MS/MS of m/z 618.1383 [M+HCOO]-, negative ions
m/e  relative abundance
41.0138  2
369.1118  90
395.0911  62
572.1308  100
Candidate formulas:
C25H22F3N7O4S (-0.9 ppm), C28H24N5O7P (-2.2 ppm), C29H24ClN5O6 (-2.5 ppm), C16H32ClN3O17 (-3.4 ppm), C28H21F6N5S (-3.6 ppm); 343 CHNOPSFCl formulas within 5 ppm
Predicted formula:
C25H22F3N7O4S
Losses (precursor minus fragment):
CH2O2 (formic acid from the adduct) to 572.1308
Key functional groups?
aniline nitrogen, sulfonamide, urea, benzene ring, pyrimidine, trifluoromethyl
SMILES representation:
CN(c1ccc(NC(=O)Nc2ccc(OC(F)(F)F)cc2)cc1)c1ccnc(Nc2cccc(S(N)(=O)=O)c2)n1
Instrument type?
Orbitrap ID-X
Collision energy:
15% (normalized)
